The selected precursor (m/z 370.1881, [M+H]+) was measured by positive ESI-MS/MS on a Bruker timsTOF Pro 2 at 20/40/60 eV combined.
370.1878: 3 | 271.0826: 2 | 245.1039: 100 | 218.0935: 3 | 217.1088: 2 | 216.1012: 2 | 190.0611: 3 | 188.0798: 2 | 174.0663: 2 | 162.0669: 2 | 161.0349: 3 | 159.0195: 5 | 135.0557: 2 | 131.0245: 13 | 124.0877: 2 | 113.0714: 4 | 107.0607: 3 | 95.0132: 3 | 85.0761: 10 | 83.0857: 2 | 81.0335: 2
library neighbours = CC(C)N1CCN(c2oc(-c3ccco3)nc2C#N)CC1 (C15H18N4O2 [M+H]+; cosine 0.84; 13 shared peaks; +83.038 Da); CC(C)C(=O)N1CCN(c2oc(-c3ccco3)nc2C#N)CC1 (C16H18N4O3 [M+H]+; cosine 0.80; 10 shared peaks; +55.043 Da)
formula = C19H23N5O3
fragments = 245.1039 C12H13N4O2+; 159.0195 C8H3N2O2+; 131.0245 C7H3N2O+; 113.0714 C5H9N2O+; 85.0761 C4H9N2+
smiles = CC1CCCC1NC(=O)N1CCN(c2oc(-c3ccco3)nc2C#N)CC1
